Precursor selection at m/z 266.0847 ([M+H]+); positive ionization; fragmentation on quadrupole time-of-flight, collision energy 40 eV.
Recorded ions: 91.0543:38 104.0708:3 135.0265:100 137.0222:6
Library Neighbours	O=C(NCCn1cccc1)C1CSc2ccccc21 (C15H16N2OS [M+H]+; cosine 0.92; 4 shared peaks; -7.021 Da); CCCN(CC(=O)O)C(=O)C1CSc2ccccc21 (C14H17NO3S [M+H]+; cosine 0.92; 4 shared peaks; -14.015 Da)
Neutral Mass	265.0773
Candidate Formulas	C13H15NO3S (+0.6 ppm), C5H11F4N5O3 (-9.0 ppm), C10H17Cl2N3O (+9.6 ppm); 22 CHNOPSFCl formulas within 10 ppm
Formula	C13H15NO3S
Smiles	CCN(CC(=O)O)C(=O)C1CSc2ccccc21
